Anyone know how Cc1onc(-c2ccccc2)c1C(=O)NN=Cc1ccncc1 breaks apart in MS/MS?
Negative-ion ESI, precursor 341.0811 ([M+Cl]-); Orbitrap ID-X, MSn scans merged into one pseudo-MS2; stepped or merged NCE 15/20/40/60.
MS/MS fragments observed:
41.998=5.9 (CNO-),
44.998=13.1,
83.014=17.0,
92.051=5.1,
120.057=6.9 (C6H6N3-),
158.061=15.0 (C10H8NO-),
199.051=5.8 (C11H7N2O2-),
200.059=31.7,
201.067=9.8 (C11H9N2O2-),
235.087=4.6,
305.104=100.0 (C17H13N4O2-)
